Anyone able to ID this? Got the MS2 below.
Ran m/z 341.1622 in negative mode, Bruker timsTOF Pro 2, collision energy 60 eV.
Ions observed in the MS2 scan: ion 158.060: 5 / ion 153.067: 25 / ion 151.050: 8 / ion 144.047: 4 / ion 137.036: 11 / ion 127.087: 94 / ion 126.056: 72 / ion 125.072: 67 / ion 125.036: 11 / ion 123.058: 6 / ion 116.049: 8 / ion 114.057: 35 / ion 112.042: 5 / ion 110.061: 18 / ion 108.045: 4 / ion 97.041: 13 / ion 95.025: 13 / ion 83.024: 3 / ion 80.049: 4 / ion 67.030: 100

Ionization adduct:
[M-H]-
From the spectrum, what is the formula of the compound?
C18H22N4O3
Predicted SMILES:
O=C(CN1CCCC1C(=O)O)NCc1ccccc1Cn1cccn1
